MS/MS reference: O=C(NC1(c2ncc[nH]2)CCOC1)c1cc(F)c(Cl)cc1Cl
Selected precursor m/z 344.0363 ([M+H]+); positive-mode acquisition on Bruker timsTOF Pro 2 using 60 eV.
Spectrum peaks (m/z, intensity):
81.0455	40
107.0609	45	C6H7N2+
108.0685	36	C6H8N2+
109.0766	100	C6H9N2+
119.0608	25	C7H7N2+
137.0713	37	C7H9N2O+
162.9517	43	C6H2Cl2F+
190.9497	70
